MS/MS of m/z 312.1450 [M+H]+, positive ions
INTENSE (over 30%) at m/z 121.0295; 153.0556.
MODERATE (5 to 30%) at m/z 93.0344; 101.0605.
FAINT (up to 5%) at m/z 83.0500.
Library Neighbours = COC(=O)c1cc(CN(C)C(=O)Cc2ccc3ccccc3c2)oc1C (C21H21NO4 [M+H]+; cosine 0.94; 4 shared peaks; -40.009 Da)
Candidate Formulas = C15H21NO6 (+2.7 ppm), C13H23F2NO3S (+3.4 ppm), C11H20F3N5S (-4.6 ppm); 25 CHNOPSFCl formulas within 10 ppm
Formula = C15H21NO6
Fragments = 153.0556 C8H9O3+, 121.0295 C7H5O2+, 101.0605 C5H9O2+, 93.0344 C6H5O+
Smiles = COC(=O)c1cc(CN(C)C(=O)C2(CO)CCCO2)oc1C
Name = methyl 5-({1-[2-(hydroxymethyl)oxolan-2-yl]-N-methylformamido}methyl)-2-methylfuran-3-carboxylate
Instrument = Bruker timsTOF Pro 2
Collision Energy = 40 eV
Ccs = 174.2
